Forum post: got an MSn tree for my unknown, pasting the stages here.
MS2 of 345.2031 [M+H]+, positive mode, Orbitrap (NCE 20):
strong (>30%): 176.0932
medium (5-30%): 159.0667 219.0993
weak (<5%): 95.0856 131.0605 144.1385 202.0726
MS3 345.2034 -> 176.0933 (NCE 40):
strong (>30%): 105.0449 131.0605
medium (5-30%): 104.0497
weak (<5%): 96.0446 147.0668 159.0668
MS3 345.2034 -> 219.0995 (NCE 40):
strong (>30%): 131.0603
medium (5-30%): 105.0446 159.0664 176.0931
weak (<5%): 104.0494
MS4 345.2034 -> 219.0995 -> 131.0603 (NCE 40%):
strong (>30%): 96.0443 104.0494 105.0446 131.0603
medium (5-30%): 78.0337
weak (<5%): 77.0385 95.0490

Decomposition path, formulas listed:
C17H25N6O2+ -(C9H15NO2)-> C8H10N5+
C17H25N6O2+ -(C8H14O)-> C9H11N6O+ -(CH4N4O)-> C8H7N2+
Formula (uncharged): C17H24N6O2
Proposed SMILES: O(C)CCC1(NC(=O)NCc2nc(-c3ccccn3)n[nH]2)CCCC1
